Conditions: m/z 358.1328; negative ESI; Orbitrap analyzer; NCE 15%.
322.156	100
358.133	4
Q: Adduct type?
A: [M+Cl]-
Q: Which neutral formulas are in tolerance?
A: C19H21N3O2 (+0.1 ppm), C16H25ClF3N (+2.0 ppm), C11H25N5O4S (+2.1 ppm), C14H22ClN7 (+2.7 ppm), C13H27Cl2N5 (-2.9 ppm); 14 CHNOPSFCl formulas within 5 ppm
Q: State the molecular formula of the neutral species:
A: C19H21N3O2
Q: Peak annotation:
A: 322.156 C19H20N3O2-
Q: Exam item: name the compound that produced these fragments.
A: 1-(4-methylbenzoyl)-N-(pyridin-4-yl)piperidine-3-carboxamide
Q: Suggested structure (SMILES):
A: Cc1ccc(C(=O)N2CCCC(C(=O)Nc3ccncc3)C2)cc1
